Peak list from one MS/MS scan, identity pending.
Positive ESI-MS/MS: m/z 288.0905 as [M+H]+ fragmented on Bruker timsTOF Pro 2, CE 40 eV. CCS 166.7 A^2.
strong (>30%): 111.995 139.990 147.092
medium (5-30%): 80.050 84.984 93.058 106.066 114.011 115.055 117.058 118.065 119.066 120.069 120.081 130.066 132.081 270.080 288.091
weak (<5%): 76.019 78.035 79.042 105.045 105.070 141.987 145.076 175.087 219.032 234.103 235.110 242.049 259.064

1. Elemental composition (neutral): C15H14ClN3O
2. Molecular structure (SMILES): O=C(c1ccncc1Cl)N1CCCC1c1cccnc1
